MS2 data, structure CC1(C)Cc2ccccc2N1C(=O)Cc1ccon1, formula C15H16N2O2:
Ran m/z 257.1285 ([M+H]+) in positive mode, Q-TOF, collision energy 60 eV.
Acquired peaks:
# Abundant (over 30%)
82.0292,106.0659,130.0661
# Less abundant (5 to 30%)
77.0390,79.0547,91.0543,93.0578,94.0653,115.0549,117.0585,127.0550,128.0628,132.0813,154.0662,167.0739,168.0812
